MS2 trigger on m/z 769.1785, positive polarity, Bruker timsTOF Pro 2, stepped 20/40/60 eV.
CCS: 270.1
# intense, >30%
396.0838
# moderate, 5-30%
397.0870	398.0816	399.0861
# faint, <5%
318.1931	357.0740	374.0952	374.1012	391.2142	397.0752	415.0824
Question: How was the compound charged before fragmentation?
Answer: [2M+Na]+
Question: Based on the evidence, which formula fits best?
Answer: C17H16ClN5O3
